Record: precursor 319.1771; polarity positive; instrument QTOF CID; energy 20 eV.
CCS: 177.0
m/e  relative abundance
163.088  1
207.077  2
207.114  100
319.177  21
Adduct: [M+H]+
Candidate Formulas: C8H24ClFN8O2 (+1.1 ppm), C16H22N4O3 (+2.0 ppm), C15H27ClN2O3 (-3.8 ppm), C10H24F2N4O5 (-5.2 ppm), C11H20F2N8O (-9.4 ppm); 23 CHNOPSFCl formulas within 10 ppm
Formula: C16H22N4O3
Smiles: CCn1nc(C(=O)N2CC(O)(CC#N)C2)c2c1C(C)OC(C)C2
